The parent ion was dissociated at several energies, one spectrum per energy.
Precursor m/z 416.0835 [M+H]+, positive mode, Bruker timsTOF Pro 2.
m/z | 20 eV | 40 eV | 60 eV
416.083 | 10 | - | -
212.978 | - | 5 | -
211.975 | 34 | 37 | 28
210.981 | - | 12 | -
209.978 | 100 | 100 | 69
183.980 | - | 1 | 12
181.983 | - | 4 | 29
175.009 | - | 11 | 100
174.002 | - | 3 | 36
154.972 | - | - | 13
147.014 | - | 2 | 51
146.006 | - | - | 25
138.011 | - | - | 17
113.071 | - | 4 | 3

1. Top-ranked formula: C20H18ClN3O3S
2. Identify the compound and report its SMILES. c1ccc(OC(=O)N2CCN(C(=O)c3c[nH]cc3-c3ccc(Cl)s3)CC2)cc1
